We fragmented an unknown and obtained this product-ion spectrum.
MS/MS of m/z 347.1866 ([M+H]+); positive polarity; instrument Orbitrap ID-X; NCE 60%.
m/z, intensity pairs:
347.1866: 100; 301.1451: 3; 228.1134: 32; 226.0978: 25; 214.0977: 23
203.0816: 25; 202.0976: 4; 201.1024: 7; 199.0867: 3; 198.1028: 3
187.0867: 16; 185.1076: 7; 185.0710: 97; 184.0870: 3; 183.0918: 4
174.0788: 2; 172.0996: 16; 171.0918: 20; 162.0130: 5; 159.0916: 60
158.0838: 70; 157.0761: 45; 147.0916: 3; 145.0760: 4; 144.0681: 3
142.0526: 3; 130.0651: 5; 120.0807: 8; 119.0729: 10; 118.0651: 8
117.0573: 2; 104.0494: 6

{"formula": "C21H22N4O", "smiles": "Cn1cc(-c2ccncc2)cc1C(=O)N1CCN(c2ccccc2)CC1"}
